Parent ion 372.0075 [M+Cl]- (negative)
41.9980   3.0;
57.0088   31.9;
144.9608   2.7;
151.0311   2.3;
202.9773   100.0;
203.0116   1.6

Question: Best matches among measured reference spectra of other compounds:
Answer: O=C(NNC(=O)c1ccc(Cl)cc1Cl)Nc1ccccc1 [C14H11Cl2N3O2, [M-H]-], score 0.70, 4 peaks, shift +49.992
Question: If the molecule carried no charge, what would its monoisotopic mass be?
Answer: 337.0385
Question: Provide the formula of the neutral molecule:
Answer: C15H13Cl2N3O2
Question: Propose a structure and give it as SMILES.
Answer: Cc1cccc(NC(=O)NNC(=O)c2ccc(Cl)c(Cl)c2)c1
Question: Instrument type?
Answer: Orbitrap ID-X
Question: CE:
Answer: 60% (normalized)
